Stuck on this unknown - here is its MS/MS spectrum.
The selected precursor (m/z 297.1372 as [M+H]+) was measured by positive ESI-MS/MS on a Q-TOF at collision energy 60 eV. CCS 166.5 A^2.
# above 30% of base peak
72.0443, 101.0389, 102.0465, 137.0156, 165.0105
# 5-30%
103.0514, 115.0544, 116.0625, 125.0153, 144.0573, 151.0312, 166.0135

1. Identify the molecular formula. C15H21ClN2O2
2. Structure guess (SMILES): CN(C)C(=O)CC(CC(=O)N(C)C)c1ccc(Cl)cc1
